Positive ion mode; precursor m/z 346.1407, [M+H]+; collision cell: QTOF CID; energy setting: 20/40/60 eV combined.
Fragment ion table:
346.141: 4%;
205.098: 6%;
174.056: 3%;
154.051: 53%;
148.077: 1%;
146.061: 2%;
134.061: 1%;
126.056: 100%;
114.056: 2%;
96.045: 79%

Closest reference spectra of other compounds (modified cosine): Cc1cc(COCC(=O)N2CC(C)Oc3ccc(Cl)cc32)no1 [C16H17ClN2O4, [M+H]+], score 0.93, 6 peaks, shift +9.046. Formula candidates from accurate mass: C18H23N3S2 (+0.2 ppm), C17H19N3O5 (+2.8 ppm), C17H19F4NO2 (-5.1 ppm), C13H25ClFNO6 (-5.9 ppm), C10H16FN9O4 (+7.2 ppm); 62 CHNOPSFCl formulas within 10 ppm. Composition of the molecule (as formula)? C17H19N3O5. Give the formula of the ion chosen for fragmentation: C17H20N3O5+. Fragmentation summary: 205.098 C11H13N2O2+; 174.056 C10H8NO2+; 154.051 C7H8NO3+; 126.056 C6H8NO2+; 96.045 C5H6NO+. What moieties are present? amide; benzene ring. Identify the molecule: N-methyl-4-{2-[(5-methyl-1,2-oxazol-3-yl)methoxy]acetyl}-3,4-dihydro-2H-1,4-benzoxazine-2-carboxamide. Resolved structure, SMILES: c1ccc2c(c1)N(C(=O)COCc1cc(C)on1)CC(C(=O)NC)O2.
